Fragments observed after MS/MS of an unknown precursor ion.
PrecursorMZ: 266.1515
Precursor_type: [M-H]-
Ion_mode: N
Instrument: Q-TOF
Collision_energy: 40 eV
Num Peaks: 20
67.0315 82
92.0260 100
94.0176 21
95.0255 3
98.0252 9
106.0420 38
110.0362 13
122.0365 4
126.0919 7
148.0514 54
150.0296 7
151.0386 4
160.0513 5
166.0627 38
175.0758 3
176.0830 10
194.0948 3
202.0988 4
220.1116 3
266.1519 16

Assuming [M-H]-, what neutral mass results? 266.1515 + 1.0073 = 267.1588 Da.
Accurate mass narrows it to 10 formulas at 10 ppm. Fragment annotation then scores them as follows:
C13H21N3O3 +1.8 ppm, 98%
C11H26NO4P -4.4 ppm, 80%
C12H26ClNO3 -5.0 ppm, 57%
C11H18FN7 -7.5 ppm, 85%
m/z 166.0627 -> C7H8N3O2- (from C13H21N3O3); no match within C11H18FN7.
Assigned: C13H21N3O3; ppm error +1.8; rings + double bonds 5.
Formulas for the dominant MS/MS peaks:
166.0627 C7H8N3O2-, loss of C6H12O
148.0514 C7H6N3O-, loss of C6H14O2
106.0420 C5H4N3-, loss of C8H16O3
92.0260 C4H2N3-, loss of C9H18O3
67.0315 C3H3N2-, loss of C10H17NO3
Possible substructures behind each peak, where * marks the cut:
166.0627 *CC(*)(O)CNC(=O)c1cn[nH]c1
67.0315 *c1cn[nH]c1
With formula C13H21N3O3, the structure that explains the spectrum is CCOC1CC(O)(CNC(=O)c2cn[nH]c2)C1(C)C.
